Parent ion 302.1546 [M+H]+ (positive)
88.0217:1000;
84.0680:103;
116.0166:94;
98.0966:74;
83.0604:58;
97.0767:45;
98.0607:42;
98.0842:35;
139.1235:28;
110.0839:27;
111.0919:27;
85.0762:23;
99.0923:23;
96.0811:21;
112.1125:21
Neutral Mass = 301.1460
Formula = C13H23N3O3S
Fragments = 116.0166 C4H6NOS+; 88.0217 C3H6NS+; 84.0680 C4H8N2+
Smiles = CCC(O)CN1CCN(C(=O)CN2CSCC2=O)CC1
Instrument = Bruker timsTOF Pro 2
Collision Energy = 60 eV
